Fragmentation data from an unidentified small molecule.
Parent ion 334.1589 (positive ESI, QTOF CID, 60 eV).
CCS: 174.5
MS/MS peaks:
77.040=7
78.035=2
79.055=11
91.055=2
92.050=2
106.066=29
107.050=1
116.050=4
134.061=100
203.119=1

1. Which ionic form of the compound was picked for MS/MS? [M+H]+
2. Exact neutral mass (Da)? 333.1511
3. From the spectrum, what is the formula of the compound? C17H23N3O2S
4. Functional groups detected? amide, tertiary amine, thioether, benzene ring, pyrrolidine
5. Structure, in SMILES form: NC(=O)c1cccc(CN2CCCC2C(=O)N2CCSCC2)c1
